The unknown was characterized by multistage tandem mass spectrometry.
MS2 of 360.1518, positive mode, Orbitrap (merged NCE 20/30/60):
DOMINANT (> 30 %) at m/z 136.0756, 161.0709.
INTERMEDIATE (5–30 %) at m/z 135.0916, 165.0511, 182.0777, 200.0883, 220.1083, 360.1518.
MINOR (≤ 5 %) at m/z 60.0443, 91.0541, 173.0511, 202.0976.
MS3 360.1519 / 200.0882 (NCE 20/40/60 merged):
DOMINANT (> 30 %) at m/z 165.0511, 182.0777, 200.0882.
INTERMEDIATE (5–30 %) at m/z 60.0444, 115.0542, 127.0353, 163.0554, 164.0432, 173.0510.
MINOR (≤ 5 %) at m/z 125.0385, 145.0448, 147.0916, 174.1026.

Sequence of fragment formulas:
C19H20F2N3O2+, minus C9H8N2O gives C10H12F2NO+
Which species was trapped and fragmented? [M+H]+. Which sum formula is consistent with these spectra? C19H19F2N3O2. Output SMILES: O=C(Nc1ccc2c(n1)CCC2)N1CC(O)CC1c1ccc(F)c(F)c1.
